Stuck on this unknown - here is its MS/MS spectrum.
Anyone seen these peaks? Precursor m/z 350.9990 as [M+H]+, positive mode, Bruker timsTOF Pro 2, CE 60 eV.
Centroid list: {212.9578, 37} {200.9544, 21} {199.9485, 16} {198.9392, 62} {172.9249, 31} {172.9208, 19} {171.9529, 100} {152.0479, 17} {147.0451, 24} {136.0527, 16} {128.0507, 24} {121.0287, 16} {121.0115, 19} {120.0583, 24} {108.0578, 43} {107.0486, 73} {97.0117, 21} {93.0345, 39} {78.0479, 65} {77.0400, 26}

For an [M+H]+ ion, the uncharged species has mass 350.9990 - 1.0073 = 349.9917 Da.
Allowing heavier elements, C11H15BrN2O4S fits at -5.3 ppm (RDBE 5).
The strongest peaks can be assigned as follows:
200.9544 C7H6BrO2+, loss of C4H10N2O2S
198.9392 C7H4BrO2+, loss of C4H12N2O2S
171.9529 C6H5BrO+, loss of C5H11N2O3S
136.0527 C8H8O2+, loss of C3H8BrN2O2S
120.0583 C8H8O+, loss of C3H8BrN2O3S
108.0578 C7H8O+, loss of C4H8BrN2O3S
107.0486 C7H7O+, loss of C4H9BrN2O3S
77.0400 C6H5+, loss of C5H11BrN2O4S; phenyl
Formula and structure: C11H15BrN2O4S; COc1cc(Br)c(S(=O)(=O)NC2CNC2)cc1OC
